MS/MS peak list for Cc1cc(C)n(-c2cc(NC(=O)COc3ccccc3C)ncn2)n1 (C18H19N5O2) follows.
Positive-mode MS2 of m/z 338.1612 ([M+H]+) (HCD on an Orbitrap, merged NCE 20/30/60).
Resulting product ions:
97.0756	32
105.0696	151
121.0645	27
135.0915	30
161.0947	47
189.1008	30
190.1087	174
202.1090	66
204.1006	256
216.0882	26
230.1037	335
231.1115	104
338.1611	999
